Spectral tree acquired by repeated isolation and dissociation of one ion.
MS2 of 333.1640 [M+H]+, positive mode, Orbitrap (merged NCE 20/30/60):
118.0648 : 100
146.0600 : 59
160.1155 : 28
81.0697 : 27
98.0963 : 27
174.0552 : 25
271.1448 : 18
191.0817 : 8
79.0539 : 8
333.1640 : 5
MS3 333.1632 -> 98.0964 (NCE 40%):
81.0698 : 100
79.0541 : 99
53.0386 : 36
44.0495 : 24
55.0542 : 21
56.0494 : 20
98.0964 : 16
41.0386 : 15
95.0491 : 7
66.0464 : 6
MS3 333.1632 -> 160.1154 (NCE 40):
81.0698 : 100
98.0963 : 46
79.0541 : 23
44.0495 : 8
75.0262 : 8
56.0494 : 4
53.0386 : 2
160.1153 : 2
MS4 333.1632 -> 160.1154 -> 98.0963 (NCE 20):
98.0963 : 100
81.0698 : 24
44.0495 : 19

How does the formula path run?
C18H25N2O2S+ -(C12H13NO2S)-> C6H12N+
C18H25N2O2S+ -(C10H7NO2)-> C8H18NS+ -(C2H6S)-> C6H12N+
- Give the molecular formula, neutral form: C18H24N2O2S
- Suggested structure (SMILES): CCSC1CCCCN(C(=O)CN2C(=O)Cc3ccccc32)C1
